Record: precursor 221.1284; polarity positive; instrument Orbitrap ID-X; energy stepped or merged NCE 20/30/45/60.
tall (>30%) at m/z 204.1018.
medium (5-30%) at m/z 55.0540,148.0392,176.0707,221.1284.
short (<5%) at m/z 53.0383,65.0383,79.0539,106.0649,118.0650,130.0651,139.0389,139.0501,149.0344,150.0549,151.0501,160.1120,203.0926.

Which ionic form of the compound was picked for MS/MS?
[M+H]+
Neutral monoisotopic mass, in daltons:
220.1212
Possible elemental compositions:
C12H16N2O2 (-0.2 ppm), C7H17ClN6 (+3.6 ppm)
Molecular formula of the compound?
C12H16N2O2
Determine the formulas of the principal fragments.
204.1018 C12H14NO2+; 148.0392 C8H6NO2+; 55.0540 C4H7+
Structure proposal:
NC1CCN(c2ccc(C(=O)O)cc2)CC1
